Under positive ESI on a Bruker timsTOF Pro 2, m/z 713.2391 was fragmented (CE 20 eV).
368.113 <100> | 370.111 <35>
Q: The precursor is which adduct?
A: [2M+Na]+
Q: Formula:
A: C18H20ClN3O2
